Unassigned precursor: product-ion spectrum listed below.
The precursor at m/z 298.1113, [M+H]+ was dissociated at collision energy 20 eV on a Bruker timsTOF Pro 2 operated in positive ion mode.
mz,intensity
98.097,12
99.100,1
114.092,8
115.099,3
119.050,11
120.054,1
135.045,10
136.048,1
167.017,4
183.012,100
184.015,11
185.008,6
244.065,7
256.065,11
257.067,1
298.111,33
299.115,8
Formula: C14H19NO4S
Smiles: CCC1CN(S(=O)(=O)c2ccc3c(c2)CCO3)CCO1
